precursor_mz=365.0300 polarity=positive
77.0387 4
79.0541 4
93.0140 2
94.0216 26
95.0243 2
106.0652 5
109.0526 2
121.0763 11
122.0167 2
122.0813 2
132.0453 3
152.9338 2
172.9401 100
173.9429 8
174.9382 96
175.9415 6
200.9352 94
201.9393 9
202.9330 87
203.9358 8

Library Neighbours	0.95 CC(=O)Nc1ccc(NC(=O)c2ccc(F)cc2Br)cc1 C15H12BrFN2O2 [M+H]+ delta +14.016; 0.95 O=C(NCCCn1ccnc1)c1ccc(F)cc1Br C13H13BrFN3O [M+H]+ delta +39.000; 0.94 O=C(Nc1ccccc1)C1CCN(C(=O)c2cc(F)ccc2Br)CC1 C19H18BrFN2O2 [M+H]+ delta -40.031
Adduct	[M+H]+
Formula	C16H14BrFN2O2
Diagnostic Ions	77.0387 = phenyl
Rdbe	10
Smiles	CC(=O)Nc1ccc(NC(=O)c2ccc(F)cc2Br)cc1C
Instrument	Bruker timsTOF Pro 2
Collision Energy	60 eV
Ccs	179.1
